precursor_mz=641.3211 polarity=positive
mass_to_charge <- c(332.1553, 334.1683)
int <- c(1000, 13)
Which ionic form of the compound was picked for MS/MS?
[2M+Na]+
Molecule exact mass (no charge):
309.1653
What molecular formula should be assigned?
C16H21F2N3O
Instrument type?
Bruker timsTOF Pro 2
CE:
60 eV
CCS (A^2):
276.1
